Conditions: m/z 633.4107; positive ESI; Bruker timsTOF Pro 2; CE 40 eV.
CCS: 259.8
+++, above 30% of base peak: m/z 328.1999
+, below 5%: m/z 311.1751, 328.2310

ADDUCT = [2M+Na]+
FORMULA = C17H27N3O2
